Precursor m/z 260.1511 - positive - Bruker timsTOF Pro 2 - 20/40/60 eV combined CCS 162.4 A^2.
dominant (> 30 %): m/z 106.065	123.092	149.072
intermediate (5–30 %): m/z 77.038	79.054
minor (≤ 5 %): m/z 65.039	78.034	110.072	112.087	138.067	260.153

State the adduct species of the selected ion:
[M+H]+
Top-ranked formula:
C13H17N5O
Interpreted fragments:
149.072 C8H9N2O+; 123.092 C7H11N2+; 112.087 C5H10N3+; 110.072 C5H8N3+; 106.065 C7H8N+; 77.038 C6H5+
What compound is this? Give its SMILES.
CCn1cc(NC(=O)NCc2ncccc2C)cn1
